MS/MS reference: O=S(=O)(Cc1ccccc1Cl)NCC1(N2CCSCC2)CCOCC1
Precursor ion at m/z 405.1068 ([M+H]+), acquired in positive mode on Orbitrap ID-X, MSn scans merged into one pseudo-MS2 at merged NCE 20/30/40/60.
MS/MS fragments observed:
44.0494;22% (C2H6N+)
76.0213;19% (C2H6NS+)
89.0385;15% (C7H5+)
90.0463;7% (C7H6+)
97.0646;10% (C6H9O+)
98.9995;8%
104.0526;60% (C4H10NS+)
125.0150;100% (C7H6Cl+)
208.0887;29%
238.0993;30%
272.0508;19% (C12H15ClNO2S+)
405.1066;42% (C17H26ClN2O3S2+)
